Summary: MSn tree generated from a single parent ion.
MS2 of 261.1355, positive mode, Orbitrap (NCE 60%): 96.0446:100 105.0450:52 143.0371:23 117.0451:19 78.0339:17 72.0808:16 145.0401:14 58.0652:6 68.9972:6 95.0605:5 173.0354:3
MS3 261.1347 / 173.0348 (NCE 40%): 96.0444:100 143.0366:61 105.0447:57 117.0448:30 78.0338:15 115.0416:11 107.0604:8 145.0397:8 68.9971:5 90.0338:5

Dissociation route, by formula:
C13H17N4O2+, minus C4H12N2 gives C9H5N2O2+
Adduct	[M+H]+
Formula	C13H16N4O2
Smiles	CNC(C)CNC(=O)c1cc(-c2ccccn2)no1
